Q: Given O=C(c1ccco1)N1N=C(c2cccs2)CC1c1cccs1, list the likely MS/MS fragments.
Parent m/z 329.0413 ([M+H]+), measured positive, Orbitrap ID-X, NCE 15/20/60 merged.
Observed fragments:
m/z (Th)	Height
95.0127	100
245.0381	83
329.0413	20
109.0108	16
134.0062	5
152.0169	4
138.0010	3
218.0097	3
110.0060	3
261.0152	3
65.0386	2
173.0301	2
136.0219	2
